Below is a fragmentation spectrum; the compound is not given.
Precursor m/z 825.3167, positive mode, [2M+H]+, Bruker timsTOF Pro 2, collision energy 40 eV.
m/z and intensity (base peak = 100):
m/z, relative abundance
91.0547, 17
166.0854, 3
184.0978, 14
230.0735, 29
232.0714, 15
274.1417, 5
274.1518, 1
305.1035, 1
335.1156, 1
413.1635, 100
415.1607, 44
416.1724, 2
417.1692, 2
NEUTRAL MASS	412.1554
FRAGMENTS	413.1635 C23H26ClN2O3+; 184.0978 C9H14NO3+; 91.0547 C7H7+
FORMULA	C23H25ClN2O3
RDBE	12
GROUPS	amide; lactam; benzene ring; piperidine; aryl chloride
SMILES	O=C(C1CC(=O)N(c2cccc(Cl)c2)C1)N1CCC(OCc2ccccc2)CC1
NAME	4-[4-(benzyloxy)piperidine-1-carbonyl]-1-(3-chlorophenyl)pyrrolidin-2-one
